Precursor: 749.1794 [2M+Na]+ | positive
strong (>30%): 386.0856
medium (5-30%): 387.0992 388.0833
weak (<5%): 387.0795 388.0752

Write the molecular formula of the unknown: C18H18FNO4S
Proposed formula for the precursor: C36H36F2N2NaO8S2+
Which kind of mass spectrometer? Bruker timsTOF Pro 2
Which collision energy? 20 eV
CCS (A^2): 257.7
